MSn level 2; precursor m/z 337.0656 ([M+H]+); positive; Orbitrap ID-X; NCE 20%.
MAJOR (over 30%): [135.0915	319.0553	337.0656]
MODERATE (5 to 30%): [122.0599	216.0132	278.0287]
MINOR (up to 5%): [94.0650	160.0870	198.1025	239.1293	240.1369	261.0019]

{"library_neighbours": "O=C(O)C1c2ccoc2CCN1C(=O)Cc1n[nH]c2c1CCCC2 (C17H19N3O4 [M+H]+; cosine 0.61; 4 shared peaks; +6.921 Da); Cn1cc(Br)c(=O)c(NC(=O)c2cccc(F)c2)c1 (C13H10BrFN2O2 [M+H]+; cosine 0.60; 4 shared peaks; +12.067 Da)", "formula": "C14H17BrN4O", "smiles": "Cc1nc(C)c(Br)c(N(C)CC(O)c2cccnc2)n1"}
